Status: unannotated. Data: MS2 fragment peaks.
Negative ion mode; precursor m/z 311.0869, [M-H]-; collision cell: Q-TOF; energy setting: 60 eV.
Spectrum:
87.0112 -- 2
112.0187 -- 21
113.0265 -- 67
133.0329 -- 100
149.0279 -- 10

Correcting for [M-H]-, the parent compound comes out at 311.0869 + 1.0073 = 312.0942 Da.
Of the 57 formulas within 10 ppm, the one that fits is C14H17FN2O3S (-0.7 ppm, RDBE 7).
Fragment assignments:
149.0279 C5H9O3S-, loss of C9H7FN2
133.0329 C5H9O2S-, loss of C9H7FN2O
112.0187 C8H2N-, loss of C6H14FNO3S
Record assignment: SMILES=CC1CN(S(=O)(=O)c2c[nH]c3cccc(F)c23)CC1CO; formula=C14H17FN2O3S
